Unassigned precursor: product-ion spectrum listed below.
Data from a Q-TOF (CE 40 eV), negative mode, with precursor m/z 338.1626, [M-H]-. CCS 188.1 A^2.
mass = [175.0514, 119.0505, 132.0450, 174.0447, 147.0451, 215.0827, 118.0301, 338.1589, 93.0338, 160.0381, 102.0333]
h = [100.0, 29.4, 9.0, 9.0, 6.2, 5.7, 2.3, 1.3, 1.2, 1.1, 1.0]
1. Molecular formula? C18H21N5O2
2. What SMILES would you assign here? CC(C)c1nnc2n1CC(NC(=O)Cc1noc3ccccc13)CC2
